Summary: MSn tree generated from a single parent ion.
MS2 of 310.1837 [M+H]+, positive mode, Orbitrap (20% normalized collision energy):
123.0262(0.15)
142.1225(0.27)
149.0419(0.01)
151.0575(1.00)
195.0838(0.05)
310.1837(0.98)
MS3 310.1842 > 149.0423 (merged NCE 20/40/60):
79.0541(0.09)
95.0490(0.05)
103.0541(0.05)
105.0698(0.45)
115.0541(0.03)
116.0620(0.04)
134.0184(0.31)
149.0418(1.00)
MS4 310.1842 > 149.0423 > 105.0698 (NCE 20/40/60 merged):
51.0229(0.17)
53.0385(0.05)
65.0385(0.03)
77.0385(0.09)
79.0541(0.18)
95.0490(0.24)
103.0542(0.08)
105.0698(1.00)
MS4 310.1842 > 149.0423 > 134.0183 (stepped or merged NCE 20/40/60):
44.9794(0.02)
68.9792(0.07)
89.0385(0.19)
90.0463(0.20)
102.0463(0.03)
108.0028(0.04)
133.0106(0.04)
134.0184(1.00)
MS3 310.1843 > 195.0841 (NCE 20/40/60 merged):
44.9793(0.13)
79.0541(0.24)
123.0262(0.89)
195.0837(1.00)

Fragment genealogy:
C17H28NO2S+ -(C8H19NO2)-> C9H9S+ -(CS)-> C8H9+
C17H28NO2S+ -(C8H19NO2)-> C9H9S+ -(CH3)-> C8H6S+
C17H28NO2S+ -(C6H13NO)-> C11H15OS+
Formula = C17H27NO2S
Smiles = Cc1ccc(SCCOCCN2CC(C)OC(C)C2)cc1
